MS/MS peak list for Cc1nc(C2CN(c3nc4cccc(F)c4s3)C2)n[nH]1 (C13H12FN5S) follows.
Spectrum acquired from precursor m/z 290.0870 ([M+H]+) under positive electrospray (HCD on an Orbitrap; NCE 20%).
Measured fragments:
LARGE: [290.087]
MEDIUM: [110.071 122.071 181.023]
